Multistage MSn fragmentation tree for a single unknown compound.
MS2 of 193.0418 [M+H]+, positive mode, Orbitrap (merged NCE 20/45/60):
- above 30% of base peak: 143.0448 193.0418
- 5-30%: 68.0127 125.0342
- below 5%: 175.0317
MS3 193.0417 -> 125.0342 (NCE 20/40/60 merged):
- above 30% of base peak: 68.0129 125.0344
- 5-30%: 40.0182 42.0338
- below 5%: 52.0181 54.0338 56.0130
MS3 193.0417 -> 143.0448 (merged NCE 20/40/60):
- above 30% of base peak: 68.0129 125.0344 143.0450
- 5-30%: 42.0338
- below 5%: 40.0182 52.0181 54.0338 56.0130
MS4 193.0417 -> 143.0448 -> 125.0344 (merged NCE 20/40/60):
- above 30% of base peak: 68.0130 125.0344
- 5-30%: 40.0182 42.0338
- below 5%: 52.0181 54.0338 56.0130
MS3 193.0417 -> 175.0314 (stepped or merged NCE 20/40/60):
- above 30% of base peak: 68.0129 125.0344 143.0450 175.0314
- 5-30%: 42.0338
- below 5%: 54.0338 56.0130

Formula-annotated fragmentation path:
C6H7F2N2O3+ -(CH2F2O)-> C5H5N2O2+
C6H7F2N2O3+ -(CF2)-> C5H7N2O3+ -(H2O)-> C5H5N2O2+
C6H7F2N2O3+ -(H2O)-> C6H5F2N2O2+
1. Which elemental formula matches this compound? C6H6F2N2O3
2. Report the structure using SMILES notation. Cn1nc(C(=O)O)cc1OC(F)F
